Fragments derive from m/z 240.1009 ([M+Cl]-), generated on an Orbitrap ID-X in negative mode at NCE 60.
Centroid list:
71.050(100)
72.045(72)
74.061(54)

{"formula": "C9H19NO4", "smiles": "CC(C)(CO)C(O)C(=O)NCCCO"}
